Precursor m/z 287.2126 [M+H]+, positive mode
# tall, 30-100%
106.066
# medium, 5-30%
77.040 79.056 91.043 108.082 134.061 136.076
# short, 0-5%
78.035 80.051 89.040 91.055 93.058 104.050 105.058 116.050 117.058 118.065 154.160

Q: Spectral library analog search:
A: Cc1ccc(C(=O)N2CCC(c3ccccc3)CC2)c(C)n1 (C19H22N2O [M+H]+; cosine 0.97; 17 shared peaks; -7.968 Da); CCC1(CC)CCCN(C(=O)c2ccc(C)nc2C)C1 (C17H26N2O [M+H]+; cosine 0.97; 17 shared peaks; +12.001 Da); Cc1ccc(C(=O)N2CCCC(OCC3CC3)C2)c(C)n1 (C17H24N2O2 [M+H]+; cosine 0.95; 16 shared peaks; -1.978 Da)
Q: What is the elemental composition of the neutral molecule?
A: C18H26N2O
Q: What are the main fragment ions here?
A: 136.076 C8H10NO+, 134.061 C8H8NO+, 106.066 C7H8N+, 79.056 C6H7+, 77.040 C6H5+
Q: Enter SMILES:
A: Cc1ccc(C(=O)N2CCC(C3CCCC3)CC2)c(C)n1
Q: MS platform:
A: Bruker timsTOF Pro 2
Q: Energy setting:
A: 60 eV
Q: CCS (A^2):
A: 179.3
